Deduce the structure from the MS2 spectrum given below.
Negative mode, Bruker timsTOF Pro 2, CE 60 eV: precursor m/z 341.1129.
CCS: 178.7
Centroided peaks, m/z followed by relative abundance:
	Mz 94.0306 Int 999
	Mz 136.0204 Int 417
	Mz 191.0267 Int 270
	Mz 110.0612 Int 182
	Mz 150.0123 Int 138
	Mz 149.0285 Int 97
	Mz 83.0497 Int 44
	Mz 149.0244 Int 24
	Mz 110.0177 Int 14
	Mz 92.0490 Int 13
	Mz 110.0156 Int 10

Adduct [M-H]- -> M = 341.1129 + 1.0073 = 342.1202 Da
There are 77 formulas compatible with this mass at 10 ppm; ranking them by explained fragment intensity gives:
C11H15FN8O4 +0.4 ppm, 100%
C16H17F3N2O3 +3.1 ppm, 100%
C14H14N8O3 +3.8 ppm, 100%
C18H18N2O5 -4.1 ppm, 100%
Fragments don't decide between C16H17F3N2O3 and C14H14N8O3 here. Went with C16H17F3N2O3 (+3.1 ppm, RDBE 8).
Major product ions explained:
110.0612 C6H8NO-, loss of C10H8F3NO2
83.0497 C5H7O-, loss of C11H9F3N2O2
Fragment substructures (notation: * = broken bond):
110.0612 *N(C)Cc1ccco1
83.0497 *Cc1ccco1
We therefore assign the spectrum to COc1ccc(C(NC(=O)N(C)Cc2ccco2)C(F)F)cc1F, a compound of formula C16H17F3N2O3.
